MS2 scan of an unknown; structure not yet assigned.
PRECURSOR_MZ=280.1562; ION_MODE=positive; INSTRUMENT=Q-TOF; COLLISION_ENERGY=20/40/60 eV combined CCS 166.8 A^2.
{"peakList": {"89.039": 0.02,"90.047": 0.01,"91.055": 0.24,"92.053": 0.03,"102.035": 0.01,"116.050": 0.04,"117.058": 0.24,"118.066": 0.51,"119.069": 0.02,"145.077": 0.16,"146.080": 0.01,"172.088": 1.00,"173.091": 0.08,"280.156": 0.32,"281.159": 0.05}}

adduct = [M+H]+
formula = C16H17N5
smiles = Cc1cccc(NCc2ccc(-n3cncn3)c(C)c2)n1
name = 6-methyl-N-{[3-methyl-4-(1H-1,2,4-triazol-1-yl)phenyl]methyl}pyridin-2-amine
